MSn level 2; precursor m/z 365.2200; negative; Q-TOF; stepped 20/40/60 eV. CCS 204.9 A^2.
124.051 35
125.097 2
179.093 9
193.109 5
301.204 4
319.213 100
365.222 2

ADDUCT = [M+HCOO]-
FORMULA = C17H28N4O2
FRAGMENTS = 319.213 C17H27N4O2-; 301.204 C17H25N4O-; 193.109 C9H13N4O-; 179.093 C8H11N4O-
NEUTRAL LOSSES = CH2O2 (formic acid from the adduct) to 319.213
SMILES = CC1(C)CCCC(O)(CNc2cc(N3CCOCC3)ncn2)C1
